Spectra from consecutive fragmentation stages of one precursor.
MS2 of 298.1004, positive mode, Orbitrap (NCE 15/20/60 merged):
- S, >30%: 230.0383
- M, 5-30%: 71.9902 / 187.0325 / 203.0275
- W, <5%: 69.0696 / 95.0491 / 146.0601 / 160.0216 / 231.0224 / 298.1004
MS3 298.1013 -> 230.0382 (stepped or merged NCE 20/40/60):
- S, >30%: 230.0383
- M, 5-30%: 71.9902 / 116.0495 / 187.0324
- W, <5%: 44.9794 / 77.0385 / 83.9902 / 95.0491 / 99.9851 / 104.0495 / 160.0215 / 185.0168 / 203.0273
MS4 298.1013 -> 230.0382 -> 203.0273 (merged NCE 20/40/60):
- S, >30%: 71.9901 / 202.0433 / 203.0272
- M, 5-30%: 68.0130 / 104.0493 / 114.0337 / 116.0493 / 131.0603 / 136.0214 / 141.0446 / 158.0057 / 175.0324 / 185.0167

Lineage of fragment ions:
C16H16N3OS+ -(C5H8)-> C11H8N3OS+ -(CHN)-> C10H7N2OS+
Precursor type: [M+H]+
Formula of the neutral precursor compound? C16H15N3OS
Structure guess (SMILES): n1(CC=C(C)C)cnc2c(-c3ccccc3)nsc2c1=O
